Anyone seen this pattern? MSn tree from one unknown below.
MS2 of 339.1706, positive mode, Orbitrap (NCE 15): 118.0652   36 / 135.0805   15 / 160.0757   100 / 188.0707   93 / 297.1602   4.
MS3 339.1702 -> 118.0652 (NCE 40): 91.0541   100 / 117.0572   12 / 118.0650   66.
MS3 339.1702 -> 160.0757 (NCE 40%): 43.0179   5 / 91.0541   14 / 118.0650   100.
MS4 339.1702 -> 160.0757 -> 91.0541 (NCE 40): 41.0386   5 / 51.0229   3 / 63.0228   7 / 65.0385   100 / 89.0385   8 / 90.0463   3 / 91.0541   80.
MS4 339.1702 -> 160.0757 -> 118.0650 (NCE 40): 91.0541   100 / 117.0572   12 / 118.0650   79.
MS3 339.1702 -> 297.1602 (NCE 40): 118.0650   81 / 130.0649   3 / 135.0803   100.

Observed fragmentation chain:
C20H23N2O3+ -(C12H15NO3)-> C8H8N+
C20H23N2O3+ -(C10H13NO2)-> C10H10NO+ -(C3H3NO)-> C7H7+
C20H23N2O3+ -(C10H13NO2)-> C10H10NO+ -(C2H2O)-> C8H8N+
C20H23N2O3+ -(C2H2O)-> C18H21N2O2+
adduct: [M+H]+
formula: C20H22N2O3
smiles: COc1cc(C)cc(CNC(=O)C2Cc3ccccc3N2C(C)=O)c1
name: (2S)-1-acetyl-N-[(3-methoxy-5-methylphenyl)methyl]-2,3-dihydro-1H-indole-2-carboxamide
